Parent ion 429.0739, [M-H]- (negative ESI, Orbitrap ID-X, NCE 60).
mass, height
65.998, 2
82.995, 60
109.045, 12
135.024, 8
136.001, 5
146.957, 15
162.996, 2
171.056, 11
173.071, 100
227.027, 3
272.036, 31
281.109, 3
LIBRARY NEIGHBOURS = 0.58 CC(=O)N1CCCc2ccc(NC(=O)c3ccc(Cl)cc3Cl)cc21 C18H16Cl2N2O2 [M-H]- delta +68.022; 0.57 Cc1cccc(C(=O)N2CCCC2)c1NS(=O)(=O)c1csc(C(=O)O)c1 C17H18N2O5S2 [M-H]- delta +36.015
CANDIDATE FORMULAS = C20H21ClF2O4S (-1.3 ppm), C21H22ClF3S2 (+1.9 ppm), C21H19FN2O3S2 (-2.2 ppm), C20H19Cl2F3N2O (-3.4 ppm), C14H16F5N4O4P (-4.1 ppm); 163 CHNOPSFCl formulas within 5 ppm
FORMULA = C21H19FN2O3S2
FRAGMENTS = 173.071 C10H9N2O-, 171.056 C10H7N2O-, 146.957 C4H3O2S2-, 109.045 C7H6F-, 82.995 C4H3S-
SMILES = O=C(Cc1ccc(F)cc1)Nc1ccc2c(c1)N(S(=O)(=O)c1cccs1)CCC2
